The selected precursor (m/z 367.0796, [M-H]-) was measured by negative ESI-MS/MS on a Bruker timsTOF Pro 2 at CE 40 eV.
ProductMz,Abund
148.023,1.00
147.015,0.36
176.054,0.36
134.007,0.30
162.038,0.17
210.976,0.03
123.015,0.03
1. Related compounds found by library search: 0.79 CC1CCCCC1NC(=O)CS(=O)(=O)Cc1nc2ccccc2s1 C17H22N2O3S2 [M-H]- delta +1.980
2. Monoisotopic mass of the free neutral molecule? 368.0864
3. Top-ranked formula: C16H20N2O4S2
4. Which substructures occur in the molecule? amide; sulfone; benzene ring; thiazole
5. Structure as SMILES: O1CCCC1CNC(=O)C(C)S(=O)(=O)Cc1nc2ccccc2s1
6. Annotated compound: 2-[(1,3-benzothiazol-2-yl)methanesulfonyl]-N-[(oxolan-2-yl)methyl]propanamide
